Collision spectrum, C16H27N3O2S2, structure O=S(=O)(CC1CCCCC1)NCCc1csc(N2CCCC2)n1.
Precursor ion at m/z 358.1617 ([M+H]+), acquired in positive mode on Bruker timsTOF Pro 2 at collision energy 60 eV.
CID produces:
# Mass|I(rel)
183.077|66
181.080|999
179.064|66
170.078|120
169.080|680
168.072|721
167.063|45
139.033|349
127.033|215
126.029|62
114.038|119
113.030|36
97.076|198
85.011|376
70.065|46
